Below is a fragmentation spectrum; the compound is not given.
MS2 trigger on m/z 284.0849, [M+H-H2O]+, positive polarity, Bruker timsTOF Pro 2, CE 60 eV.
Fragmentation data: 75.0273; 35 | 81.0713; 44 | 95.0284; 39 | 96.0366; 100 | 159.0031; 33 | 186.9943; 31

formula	C14H17ClFNO3
rdbe	6
groups	amide, alcohol, methoxy, benzene ring, aryl fluoride, aryl chloride
smiles	COc1cc(Cl)c(F)c(C(=O)NCC2CCCC2O)c1
name	3-chloro-2-fluoro-N-{[(1S,2R)-2-hydroxycyclopentyl]methyl}-5-methoxybenzamide
